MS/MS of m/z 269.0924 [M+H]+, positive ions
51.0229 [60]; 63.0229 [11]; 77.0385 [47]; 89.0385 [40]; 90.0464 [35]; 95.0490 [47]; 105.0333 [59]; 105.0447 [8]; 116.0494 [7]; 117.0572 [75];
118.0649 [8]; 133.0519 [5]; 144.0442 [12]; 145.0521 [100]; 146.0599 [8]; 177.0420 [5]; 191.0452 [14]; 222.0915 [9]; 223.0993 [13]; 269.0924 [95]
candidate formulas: C15H12N2O3 (+1.2 ppm), C13H14F2N2S (+2.0 ppm), C10H15F3N2OS (-2.2 ppm), C13H17O4P (-4.9 ppm); 15 CHNOPSFCl formulas within 5 ppm
formula: C15H12N2O3
fragments: 145.0521 C9H7NO+; 117.0572 C8H7N+; 105.0333 C7H5O+
groups: ketone; aniline nitrogen; nitro; benzene ring
smiles: O=C(C=CNc1cccc([N+](=O)[O-])c1)c1ccccc1
instrument: Orbitrap ID-X, MSn scans merged into one pseudo-MS2
collision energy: stepped or merged NCE 20/40/45/60
